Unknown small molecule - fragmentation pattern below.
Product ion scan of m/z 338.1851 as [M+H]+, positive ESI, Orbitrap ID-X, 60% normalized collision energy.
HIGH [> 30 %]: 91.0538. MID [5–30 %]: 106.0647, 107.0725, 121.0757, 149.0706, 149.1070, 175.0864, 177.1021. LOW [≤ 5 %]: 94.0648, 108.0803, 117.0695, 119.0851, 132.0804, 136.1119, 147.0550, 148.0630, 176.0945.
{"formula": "C20H23N3O2", "smiles": "CCN1C(=O)Cc2cc(NC(=O)NCCCc3ccccc3)ccc21"}
